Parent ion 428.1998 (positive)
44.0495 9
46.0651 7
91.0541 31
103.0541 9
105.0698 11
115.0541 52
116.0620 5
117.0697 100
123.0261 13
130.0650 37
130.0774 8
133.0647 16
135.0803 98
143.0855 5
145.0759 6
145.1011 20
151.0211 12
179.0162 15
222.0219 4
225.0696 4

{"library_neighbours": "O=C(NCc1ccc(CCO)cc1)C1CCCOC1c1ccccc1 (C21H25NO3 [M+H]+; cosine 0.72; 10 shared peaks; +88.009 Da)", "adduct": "[M+H]+", "neutral_mass": "427.1930", "candidate_formulas": "C21H31FNO5P (+0.3 ppm), C23H29N3O3S (-1.0 ppm), C17H32Cl2FN5O2 (+1.9 ppm), C20H31Cl2N5O (+4.6 ppm); 65 CHNOPSFCl formulas within 5 ppm", "formula": "C23H29N3O3S", "precursor_ion": "C23H30N3O3S+", "smiles": "CN(C)S(=O)(=O)c1cccc2c1CCN(C(=O)NCC1(Cc3ccccc3)CC1)C2", "instrument": "Orbitrap ID-X", "collision_energy": "NCE 60%"}
